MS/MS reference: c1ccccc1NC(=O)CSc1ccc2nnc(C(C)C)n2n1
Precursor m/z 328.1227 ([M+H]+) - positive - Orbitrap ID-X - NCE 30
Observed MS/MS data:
94.0648[5] <C6H8N+>
104.0492[4] <C7H6N+>
124.0212[100]
138.0370[29] <C7H8NS+>
153.0365[4]
163.0978[64] <C8H11N4+>
166.0322[26] <C8H8NOS+>
328.1236[22] <C16H18N5OS+>
